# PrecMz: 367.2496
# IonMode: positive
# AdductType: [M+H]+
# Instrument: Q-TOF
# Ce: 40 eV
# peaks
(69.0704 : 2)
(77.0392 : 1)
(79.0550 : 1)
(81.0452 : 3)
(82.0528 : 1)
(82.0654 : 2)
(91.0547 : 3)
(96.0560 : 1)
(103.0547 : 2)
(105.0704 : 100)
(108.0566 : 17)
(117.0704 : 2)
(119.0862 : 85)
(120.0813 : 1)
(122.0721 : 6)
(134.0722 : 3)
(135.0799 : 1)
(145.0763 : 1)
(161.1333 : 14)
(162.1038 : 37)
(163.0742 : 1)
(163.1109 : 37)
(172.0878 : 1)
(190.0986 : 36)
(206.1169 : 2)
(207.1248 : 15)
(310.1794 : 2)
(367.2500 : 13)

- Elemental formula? C22H30N4O
- Best-matching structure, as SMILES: Cc1cccc(C(NC(=O)C2CCN(c3cnccn3)CC2)C(C)(C)C)c1
